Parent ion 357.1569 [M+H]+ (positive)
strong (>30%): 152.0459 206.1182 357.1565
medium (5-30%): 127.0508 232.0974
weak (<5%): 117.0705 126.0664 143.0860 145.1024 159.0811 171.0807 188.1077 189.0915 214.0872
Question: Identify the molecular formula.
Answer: C18H20N4O4
Question: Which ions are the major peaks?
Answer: 232.0974 C13H14NO3+; 206.1182 C12H16NO2+; 152.0459 C6H6N3O2+
Question: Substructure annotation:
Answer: carboxylic acid; methoxy; urea; benzene ring; piperidine; pyrimidine
Question: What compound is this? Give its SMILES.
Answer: c1(NC(=O)N2CCC(c3ccccc3C(=O)O)CC2)ccnc(OC)n1
Question: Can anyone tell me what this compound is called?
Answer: 2-{1-[(2-methoxypyrimidin-4-yl)carbamoyl]piperidin-4-yl}benzoic acid
Question: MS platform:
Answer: Bruker timsTOF Pro 2
Question: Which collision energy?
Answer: 20 eV
